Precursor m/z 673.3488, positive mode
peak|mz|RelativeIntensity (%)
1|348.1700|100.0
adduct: [2M+Na]+
formula: C19H23N3O2
instrument: Bruker timsTOF Pro 2
collision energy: 20 eV
ccs: 261.5
